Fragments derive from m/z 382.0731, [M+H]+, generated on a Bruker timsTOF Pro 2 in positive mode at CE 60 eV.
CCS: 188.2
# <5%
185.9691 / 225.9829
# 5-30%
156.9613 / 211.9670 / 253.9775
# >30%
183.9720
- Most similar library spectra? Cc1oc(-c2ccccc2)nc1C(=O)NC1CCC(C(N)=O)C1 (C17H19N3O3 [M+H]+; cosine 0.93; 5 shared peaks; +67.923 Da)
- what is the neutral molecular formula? C17H17Cl2N3O3
- Rings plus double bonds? 10
- Resolved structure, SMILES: Cc1oc(-c2ccc(Cl)c(Cl)c2)nc1C(=O)N1CCC(C)(C(N)=O)C1
